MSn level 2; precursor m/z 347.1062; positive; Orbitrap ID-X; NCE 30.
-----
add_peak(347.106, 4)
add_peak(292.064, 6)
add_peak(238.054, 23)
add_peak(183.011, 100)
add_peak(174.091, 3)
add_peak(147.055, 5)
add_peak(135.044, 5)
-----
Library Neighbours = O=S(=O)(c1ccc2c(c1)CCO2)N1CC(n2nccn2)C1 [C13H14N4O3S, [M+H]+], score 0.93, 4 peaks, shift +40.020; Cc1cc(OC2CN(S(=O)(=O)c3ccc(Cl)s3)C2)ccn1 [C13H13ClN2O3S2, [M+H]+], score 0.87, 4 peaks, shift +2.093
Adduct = [M+H]+
Formula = C17H18N2O4S
Smiles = Cc1cc(OC2CN(S(=O)(=O)c3ccc4c(c3)CCO4)C2)ccn1
